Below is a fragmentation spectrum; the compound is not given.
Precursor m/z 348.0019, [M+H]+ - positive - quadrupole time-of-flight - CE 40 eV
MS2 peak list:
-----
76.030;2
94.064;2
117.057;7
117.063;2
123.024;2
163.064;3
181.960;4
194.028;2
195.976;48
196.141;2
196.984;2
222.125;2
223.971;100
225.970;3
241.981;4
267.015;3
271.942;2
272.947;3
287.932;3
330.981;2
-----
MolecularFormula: C11H14BrN3O3S. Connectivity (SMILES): NCCNS(=O)(=O)c1cc2c(cc1Br)CCC(=O)N2.
